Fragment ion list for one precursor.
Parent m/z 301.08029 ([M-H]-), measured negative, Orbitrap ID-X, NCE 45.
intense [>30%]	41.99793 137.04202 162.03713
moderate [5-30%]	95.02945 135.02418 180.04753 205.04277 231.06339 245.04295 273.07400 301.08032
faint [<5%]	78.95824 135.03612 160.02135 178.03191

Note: [M-H]- assumed; M = 301.08029 + 1.0073 = 302.0876 Da.
Tolerance 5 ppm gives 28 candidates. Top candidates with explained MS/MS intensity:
C13H13F3N2O3 -0.9 ppm, 89%
C11H18N4O2S2 +1.5 ppm, 78%
C16H15FN2OS -4.5 ppm, 99%
C10H14F4N2O4 -4.6 ppm, 82%
Best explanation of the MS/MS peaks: C16H15FN2OS (-4.5 ppm, RDBE 10).
Formulas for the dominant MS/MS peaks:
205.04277 C10H9N2OS-, loss of C6H5F
180.04753 C9H10NOS-, loss of C7H4FN
137.04202 C8H9S-, loss of C8H5FN2O
95.02945 C6H4F-, loss of C10H10N2OS
41.99793 CNO-, loss of C15H14FNS; cyanate
Here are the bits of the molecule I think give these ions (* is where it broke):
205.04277 *C=NNC(=O)c1csc2c1CCCC2
180.04753 *NC(=O)c1csc2c1CCCC2
137.04202 *c1csc2c1CCCC2
95.02945 *c1cccc(F)c1
Verdict: c12scc(C(=O)NN=Cc3cccc(F)c3)c1CCCC2 (formula C16H15FN2OS).
